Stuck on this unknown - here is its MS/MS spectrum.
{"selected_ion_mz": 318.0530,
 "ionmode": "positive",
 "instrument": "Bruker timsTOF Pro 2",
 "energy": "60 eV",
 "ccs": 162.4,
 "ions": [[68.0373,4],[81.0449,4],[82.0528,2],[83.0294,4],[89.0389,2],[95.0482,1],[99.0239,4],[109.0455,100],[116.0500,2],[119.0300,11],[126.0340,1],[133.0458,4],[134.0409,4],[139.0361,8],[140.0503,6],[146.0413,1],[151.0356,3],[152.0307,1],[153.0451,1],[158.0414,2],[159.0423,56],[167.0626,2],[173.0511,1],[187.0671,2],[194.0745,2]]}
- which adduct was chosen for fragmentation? [M+H]+
- What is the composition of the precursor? C12H11F3N3O2S+
- Can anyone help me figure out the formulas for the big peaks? 159.0423 C8H6F3+; 81.0449 C4H5N2+
- To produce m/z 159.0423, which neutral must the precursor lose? C4H5N3O2S
- Composition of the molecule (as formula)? C12H10F3N3O2S
- What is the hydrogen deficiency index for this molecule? 8
- Groups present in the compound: aniline nitrogen; sulfonamide; benzene ring; trifluoromethyl
- In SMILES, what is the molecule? O=S(=O)(Cc1ccccc1C(F)(F)F)Nc1cnccn1
- Identified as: N-(pyrazin-2-yl)-1-[2-(trifluoromethyl)phenyl]methanesulfonamide
